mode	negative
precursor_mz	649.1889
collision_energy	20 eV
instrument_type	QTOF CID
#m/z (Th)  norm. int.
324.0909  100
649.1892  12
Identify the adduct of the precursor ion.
[2M-H]-
Provide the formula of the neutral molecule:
C15H19NO5S
Exercise: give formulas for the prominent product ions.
324.0909 C15H18NO5S-
Which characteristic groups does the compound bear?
carboxylic acid, amide, sulfone, benzene ring
Translate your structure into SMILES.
CC1(NC(=O)CCc2ccc(C(=O)O)cc2)CCS(=O)(=O)C1
What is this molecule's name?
4-{2-[(3-methyl-1,1-dioxo-1lambda6-thiolan-3-yl)carbamoyl]ethyl}benzoic acid
